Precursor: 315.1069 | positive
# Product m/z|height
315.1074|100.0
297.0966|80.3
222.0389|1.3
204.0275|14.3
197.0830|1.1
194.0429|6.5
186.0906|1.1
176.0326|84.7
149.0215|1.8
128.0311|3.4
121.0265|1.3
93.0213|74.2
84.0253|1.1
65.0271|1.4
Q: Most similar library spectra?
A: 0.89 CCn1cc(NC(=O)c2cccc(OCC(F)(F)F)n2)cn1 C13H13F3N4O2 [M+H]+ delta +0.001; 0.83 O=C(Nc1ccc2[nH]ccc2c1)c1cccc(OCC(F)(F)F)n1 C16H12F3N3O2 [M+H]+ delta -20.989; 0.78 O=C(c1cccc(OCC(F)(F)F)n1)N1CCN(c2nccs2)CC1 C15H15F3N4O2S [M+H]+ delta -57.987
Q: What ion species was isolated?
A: [M+H]+
Q: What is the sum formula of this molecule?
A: C13H13F3N4O2
Q: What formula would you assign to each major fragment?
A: 297.0966 C13H12F3N4O+; 204.0275 C8H5F3NO2+; 176.0326 C7H5F3NO+; 128.0311 C6H4F2N+
Q: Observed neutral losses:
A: H2O (water) to 297.0966
Q: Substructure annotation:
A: amide; pyridine; pyrazole; trifluoromethyl
Q: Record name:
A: N-(3-ethyl-1H-pyrazol-5-yl)-6-(2,2,2-trifluoroethoxy)pyridine-2-carboxamide
Q: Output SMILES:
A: CCc1cc(NC(=O)c2cccc(OCC(F)(F)F)n2)[nH]n1
Q: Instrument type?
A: Bruker timsTOF Pro 2
Q: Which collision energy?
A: 20/40/60 eV combined
Q: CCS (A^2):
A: 168.8
